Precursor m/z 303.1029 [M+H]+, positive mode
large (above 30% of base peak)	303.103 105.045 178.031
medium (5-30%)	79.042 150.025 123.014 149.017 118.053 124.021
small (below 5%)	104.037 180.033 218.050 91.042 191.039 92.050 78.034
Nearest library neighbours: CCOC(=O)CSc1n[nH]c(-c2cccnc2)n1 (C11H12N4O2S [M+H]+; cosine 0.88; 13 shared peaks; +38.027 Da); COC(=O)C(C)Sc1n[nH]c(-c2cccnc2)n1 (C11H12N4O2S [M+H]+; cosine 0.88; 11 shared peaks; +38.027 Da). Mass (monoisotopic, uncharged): 302.0950. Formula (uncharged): C13H14N6OS. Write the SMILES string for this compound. CC(C)c1nc(CSc2n[nH]c(-c3cccnc3)n2)no1. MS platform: Bruker timsTOF Pro 2. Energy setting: stepped 20/40/60 eV. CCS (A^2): 177.1.
